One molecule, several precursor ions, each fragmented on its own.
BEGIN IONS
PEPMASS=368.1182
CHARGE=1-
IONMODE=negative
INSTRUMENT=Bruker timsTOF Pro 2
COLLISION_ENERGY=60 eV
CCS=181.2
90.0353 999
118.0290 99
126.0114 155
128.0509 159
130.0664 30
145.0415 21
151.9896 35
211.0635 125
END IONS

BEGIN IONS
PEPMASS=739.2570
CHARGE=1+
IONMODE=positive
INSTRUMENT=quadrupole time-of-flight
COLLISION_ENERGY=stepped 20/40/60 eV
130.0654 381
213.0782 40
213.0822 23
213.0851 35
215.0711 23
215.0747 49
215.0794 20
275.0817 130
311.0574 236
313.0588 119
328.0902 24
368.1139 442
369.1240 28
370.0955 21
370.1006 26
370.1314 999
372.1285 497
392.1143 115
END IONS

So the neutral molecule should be 369.1255 from 368.1182 as [M-H]-, 369.1249 from 739.2570 as [2M+H]+.
formula	C20H20ClN3O2
fragments	from the [2M+H]+ precursor, 370.1314 C20H21ClN3O2+, 275.0817 C17H11N2O2+, 213.0782 C10H14ClN2O+, 130.0654 C9H8N+
smiles	CC(C)NC(=O)c1ccc(Cl)c(NC(=O)Cc2c[nH]c3ccccc23)c1
